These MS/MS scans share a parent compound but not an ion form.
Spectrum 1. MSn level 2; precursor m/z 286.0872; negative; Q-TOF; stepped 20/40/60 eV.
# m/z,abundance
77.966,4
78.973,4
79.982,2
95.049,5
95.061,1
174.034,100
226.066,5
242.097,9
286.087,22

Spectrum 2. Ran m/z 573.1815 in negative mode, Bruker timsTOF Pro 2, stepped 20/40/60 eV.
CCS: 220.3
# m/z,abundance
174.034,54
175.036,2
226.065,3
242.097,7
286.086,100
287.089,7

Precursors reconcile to 287.0945 from 286.0872 as [M-H]-, 287.0944 from 573.1815 as [2M-H]-.
{"formula": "C11H17N3O4S", "fragments": "from the [M-H]- precursor, 242.097 C10H16N3O2S-; 226.066 C9H12N3O2S-; 174.034 C5H8N3O2S-; 95.049 C6H7O-; 78.973 HNO2S-", "smiles": "C1CCC1(CC(=O)O)NS(=O)(=O)c1cn(C)c(C)n1"}
